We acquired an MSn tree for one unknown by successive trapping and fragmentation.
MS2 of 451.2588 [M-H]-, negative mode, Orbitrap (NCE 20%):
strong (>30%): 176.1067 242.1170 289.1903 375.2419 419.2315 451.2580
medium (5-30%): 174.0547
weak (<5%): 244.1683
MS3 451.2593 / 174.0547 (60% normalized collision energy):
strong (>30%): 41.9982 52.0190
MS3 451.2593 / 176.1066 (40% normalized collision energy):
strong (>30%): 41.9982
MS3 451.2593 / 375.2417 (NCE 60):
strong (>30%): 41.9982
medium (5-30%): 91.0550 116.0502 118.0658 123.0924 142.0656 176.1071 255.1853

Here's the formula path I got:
C27H35N2O4-, minus C17H27NO2 gives C10H8NO2-
- Proposed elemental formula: C27H36N2O4
- Structure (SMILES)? COC(=O)C(Cc1ccccc1)NC(=O)C(CC(C)C)NC(=O)c1ccc(C(C)(C)C)cc1
